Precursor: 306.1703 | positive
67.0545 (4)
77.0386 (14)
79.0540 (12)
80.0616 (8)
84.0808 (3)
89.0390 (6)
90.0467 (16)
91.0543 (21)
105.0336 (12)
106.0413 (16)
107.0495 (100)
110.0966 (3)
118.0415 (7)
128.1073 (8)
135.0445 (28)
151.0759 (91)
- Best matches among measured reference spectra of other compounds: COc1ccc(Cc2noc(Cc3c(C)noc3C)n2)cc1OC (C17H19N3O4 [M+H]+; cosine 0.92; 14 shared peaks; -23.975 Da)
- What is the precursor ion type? [M+H]+
- Determine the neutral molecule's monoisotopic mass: 305.1627
- Anyone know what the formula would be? C17H23NO4
- What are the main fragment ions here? 151.0759 C9H11O2+, 135.0445 C8H7O2+, 107.0495 C7H7O+, 106.0413 C7H6O+, 91.0543 C7H7+, 90.0467 C7H6+, 79.0540 C6H7+, 77.0386 C6H5+
- Determine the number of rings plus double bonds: 7
- 2D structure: COc1ccc(CC(=O)N2CCOC3CCCC32)cc1OC
- MS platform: Bruker timsTOF Pro 2
- Which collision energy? 60 eV
- CCS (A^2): 175.7
